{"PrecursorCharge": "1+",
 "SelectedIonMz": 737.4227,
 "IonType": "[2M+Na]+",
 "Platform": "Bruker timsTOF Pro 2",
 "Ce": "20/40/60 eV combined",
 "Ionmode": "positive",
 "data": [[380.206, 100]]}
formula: C19H27N5O2
fragments: 380.206 C19H27N5NaO2+
